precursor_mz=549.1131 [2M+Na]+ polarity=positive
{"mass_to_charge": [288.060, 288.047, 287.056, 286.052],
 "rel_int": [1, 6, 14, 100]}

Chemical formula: C13H13NO3S. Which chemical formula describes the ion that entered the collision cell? C26H26N2NaO6S2+. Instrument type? Bruker timsTOF Pro 2. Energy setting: 20 eV. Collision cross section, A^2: 224.8.
